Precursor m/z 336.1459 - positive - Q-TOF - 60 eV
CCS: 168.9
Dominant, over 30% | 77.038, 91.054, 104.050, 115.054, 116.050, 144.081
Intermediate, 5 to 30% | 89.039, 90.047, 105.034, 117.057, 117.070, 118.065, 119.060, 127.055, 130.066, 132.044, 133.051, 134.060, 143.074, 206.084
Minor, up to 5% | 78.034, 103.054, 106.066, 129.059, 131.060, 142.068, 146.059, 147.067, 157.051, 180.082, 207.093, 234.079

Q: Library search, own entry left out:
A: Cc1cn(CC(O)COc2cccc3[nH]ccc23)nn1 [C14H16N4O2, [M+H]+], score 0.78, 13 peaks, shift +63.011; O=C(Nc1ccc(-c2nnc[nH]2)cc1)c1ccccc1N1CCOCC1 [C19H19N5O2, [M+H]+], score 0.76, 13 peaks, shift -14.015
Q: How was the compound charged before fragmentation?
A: [M+H]+
Q: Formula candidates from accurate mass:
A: C9H19FN9O2P (+0.9 ppm), C18H17N5O2 (+1.2 ppm), C11H22FN7S2 (+7.2 ppm), C9H24F2N5O2PS (+8.9 ppm); 49 CHNOPSFCl formulas within 10 ppm
Q: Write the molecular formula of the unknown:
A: C18H17N5O2
Q: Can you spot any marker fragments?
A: 77.038 = phenyl
Q: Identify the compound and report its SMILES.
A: OC(COc1cccc2[nH]ccc12)Cn1nnc(-c2ccccc2)n1
